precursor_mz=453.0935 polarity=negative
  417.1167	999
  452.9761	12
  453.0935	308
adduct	[M+Cl]-
neutral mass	418.1253
candidate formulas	C12H21F3N6O5S (-1.3 ppm), C20H17F3N4O3 (-2.8 ppm), C15H28FO8PS (+3.5 ppm); 107 CHNOPSFCl formulas within 5 ppm
formula	C20H17F3N4O3
fragments	417.1167 C20H16F3N4O3-
class	Diazines / Pyrimidines and pyrimidine derivatives
smiles	O=C(NCCO)c1cccc(-c2cc(Nc3ccc(OC(F)(F)F)cc3)ncn2)c1
name	GNF-5
instrument	Orbitrap ID-X
collision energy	NCE 15%
